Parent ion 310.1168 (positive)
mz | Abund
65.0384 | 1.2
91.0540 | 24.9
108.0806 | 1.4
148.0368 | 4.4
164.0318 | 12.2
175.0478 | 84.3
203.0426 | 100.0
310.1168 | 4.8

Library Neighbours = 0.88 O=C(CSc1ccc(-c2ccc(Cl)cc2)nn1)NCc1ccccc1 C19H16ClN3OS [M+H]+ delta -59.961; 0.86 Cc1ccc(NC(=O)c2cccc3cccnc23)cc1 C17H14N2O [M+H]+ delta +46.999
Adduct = [M+H]+
Candidate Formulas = C7H16ClF4N7 (+1.1 ppm), C15H14F3N3O (+2.0 ppm), C13H19F3NO2P (-3.3 ppm), C7H18F3N5O3S (+4.1 ppm); 19 CHNOPSFCl formulas within 5 ppm
Formula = C15H14F3N3O
Fragments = 203.0426 C8H6F3N2O+, 175.0478 C7H6F3N2+, 148.0368 C6H5F3N+, 91.0540 C7H7+
Groups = amide; benzene ring; pyridine; trifluoromethyl
Smiles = c1cc(NCC(=O)NCc2ccccc2)ncc1C(F)(F)F
Instrument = Orbitrap ID-X
Collision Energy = merged NCE 15/20/60
